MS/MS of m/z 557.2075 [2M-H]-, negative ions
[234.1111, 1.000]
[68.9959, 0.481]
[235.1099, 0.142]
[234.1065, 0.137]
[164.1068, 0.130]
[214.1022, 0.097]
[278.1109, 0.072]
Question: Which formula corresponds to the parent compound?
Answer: C12H16F3NO3
Question: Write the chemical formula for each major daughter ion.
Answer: 234.1111 C11H15F3NO-; 164.1068 C10H14NO-; 68.9959 CF3-
Question: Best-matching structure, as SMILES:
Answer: O=C(O)C1CC1C(=O)NC(C1CCCC1)C(F)(F)F
Question: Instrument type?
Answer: Bruker timsTOF Pro 2
Question: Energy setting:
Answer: 60 eV
Question: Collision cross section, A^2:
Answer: 214.8
